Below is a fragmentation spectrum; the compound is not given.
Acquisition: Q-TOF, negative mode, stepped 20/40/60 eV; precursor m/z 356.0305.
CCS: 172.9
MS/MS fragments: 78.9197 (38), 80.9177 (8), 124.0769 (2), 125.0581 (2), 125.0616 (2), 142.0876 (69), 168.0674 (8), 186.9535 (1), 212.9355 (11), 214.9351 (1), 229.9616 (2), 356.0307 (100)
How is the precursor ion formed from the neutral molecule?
[M-H]-
What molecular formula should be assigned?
C15H17BrFNO3
Molecular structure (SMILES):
O=C(Cc1ccc(F)c(Br)c1)NC1CCC(C(=O)O)CC1
